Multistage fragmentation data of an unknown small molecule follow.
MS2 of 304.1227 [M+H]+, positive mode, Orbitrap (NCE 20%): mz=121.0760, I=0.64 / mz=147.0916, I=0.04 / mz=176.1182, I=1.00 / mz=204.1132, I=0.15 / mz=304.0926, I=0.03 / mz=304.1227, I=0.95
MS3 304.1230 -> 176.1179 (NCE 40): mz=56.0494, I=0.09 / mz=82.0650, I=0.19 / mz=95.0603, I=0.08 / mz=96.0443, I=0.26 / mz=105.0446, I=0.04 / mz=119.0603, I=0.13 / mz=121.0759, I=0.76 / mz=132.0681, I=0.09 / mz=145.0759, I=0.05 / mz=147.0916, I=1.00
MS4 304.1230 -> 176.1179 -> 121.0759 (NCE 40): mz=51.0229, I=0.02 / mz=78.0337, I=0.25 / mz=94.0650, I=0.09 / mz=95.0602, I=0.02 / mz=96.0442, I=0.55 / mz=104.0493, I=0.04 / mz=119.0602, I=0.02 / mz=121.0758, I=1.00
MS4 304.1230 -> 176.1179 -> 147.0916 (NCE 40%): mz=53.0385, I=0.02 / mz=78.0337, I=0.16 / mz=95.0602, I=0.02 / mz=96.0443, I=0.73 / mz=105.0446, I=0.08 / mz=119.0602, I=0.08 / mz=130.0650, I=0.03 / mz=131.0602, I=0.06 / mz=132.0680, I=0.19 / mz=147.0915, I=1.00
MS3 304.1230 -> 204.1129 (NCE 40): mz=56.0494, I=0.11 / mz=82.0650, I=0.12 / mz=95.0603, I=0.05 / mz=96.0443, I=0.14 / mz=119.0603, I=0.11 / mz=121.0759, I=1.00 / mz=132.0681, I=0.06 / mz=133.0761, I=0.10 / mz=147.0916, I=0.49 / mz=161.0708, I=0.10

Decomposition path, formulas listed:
C14H18N5OS+ -(C4H4N2OS)-> C10H14N3+ -(C3H5N)-> C7H9N2+
C14H18N5OS+ -(C4H4N2OS)-> C10H14N3+ -(CH3N)-> C9H11N2+
C14H18N5OS+ -(C3H4N2S)-> C11H14N3O+
1. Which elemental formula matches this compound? C14H17N5OS
2. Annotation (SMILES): c1(N2CCN(CC(=O)Nc3nccs3)CC2)ccccn1
